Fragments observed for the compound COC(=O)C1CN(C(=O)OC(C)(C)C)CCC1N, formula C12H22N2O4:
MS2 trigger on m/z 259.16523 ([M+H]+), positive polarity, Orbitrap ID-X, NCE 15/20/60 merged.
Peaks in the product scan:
- 30-100%: 56.04950,203.10259
- 5-30%: 53.03869,81.03366,110.06034,113.06005,142.08625,171.07638,185.09202
- 0-5%: 55.05433,57.06996,82.06528,84.04457,116.07056,159.11274
